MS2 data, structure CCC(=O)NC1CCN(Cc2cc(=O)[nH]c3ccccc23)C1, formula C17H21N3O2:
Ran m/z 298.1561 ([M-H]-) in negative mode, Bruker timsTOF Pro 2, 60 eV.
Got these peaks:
72.0463 [8] "C3H6NO-" | 116.0497 [15] "C8H6N-" | 128.0511 [6] "C9H6N-" | 130.0658 [12] "C9H8N-" | 142.0675 [4] "C10H8N-" | 144.0437 [7] "C9H6NO-" | 157.0534 [100] "C10H7NO-" | 157.0764 [14] "C10H9N2-" | 167.0609 [14] "C11H7N2-" | 169.0403 [7] "C10H5N2O-" | 171.0551 [2] "C10H7N2O-" | 182.0489 [3] | 183.0566 [16] "C11H7N2O-" | 225.1029 [2] "C14H13N2O-"
Ion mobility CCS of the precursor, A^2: 173.0
